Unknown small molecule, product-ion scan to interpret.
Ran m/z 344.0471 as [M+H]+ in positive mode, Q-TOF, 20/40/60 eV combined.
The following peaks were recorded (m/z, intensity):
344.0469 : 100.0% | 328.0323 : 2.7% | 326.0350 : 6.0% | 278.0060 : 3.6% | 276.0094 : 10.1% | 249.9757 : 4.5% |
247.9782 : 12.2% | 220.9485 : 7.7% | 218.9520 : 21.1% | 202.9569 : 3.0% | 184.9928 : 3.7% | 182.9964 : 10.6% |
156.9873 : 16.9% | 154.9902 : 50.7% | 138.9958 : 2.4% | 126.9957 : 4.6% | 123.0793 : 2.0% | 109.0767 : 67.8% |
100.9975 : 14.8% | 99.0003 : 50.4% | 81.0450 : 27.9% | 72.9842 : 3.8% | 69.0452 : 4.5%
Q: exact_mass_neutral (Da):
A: 343.0394
Q: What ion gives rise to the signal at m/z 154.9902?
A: C7H4ClO2+
Q: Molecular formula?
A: C13H14ClN3O4S
Q: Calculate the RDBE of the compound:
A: 8
Q: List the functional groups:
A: carboxylic acid; sulfonamide; benzene ring; pyrazole; aryl chloride
Q: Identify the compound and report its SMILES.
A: O=C(O)c1cc(Cl)cc(S(=O)(=O)NCCCn2cccn2)c1
